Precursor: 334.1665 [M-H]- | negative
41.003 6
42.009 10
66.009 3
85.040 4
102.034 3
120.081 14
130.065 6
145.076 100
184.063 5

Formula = C19H21N5O
Precursor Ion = C19H20N5O-
Fragments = 130.065 C9H8N-; 120.081 C8H10N-; 102.034 C7H4N-; 41.003 C2HO-
Smiles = Cc1ccc(Nc2n[nH]nc2C(=O)N(C)Cc2ccccc2)cc1C
Instrument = Orbitrap ID-X
Collision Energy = NCE 60%
